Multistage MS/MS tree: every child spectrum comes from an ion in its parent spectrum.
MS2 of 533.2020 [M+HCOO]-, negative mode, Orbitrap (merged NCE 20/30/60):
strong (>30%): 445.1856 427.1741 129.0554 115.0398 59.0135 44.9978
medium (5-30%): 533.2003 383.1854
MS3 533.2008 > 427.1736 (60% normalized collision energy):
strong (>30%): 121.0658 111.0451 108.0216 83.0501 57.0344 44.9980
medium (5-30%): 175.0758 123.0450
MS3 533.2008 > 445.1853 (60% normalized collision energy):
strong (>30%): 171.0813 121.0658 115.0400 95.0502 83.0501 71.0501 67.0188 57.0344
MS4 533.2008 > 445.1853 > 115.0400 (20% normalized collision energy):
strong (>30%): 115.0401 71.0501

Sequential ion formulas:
C27H33O11- -(C3H6O4)-> C24H27O7-
C27H33O11- -(C3H4O3)-> C24H29O8- -(C19H22O5)-> C5H7O3-
Q: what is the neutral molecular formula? C26H32O9. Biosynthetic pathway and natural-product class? Terpenoids; Triterpenoids. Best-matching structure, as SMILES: O=C1CC(O)C2(C)C(CC(=O)C3(C)C2C(O)CC2(C)C(c4ccoc4)OC(=O)C4OC423)C(C)(C)O1. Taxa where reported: Clausena excavata.
